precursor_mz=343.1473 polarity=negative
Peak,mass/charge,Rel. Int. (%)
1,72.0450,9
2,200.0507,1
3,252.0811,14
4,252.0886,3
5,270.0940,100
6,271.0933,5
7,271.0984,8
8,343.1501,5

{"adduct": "[M-H]-", "candidate_formulas": "C11H23ClF2N6O2 (+1.9 ppm), C13H29ClN2O4S (+2.7 ppm), C19H21FN2O3 (+2.8 ppm); 63 CHNOPSFCl formulas within 10 ppm", "formula": "C19H21FN2O3", "smiles": "CNC(=O)CC1(O)CCCN(C(=O)c2ccc(F)c3ccccc23)C1", "instrument": "Bruker timsTOF Pro 2", "collision_energy": "20 eV", "ccs": "179.4"}
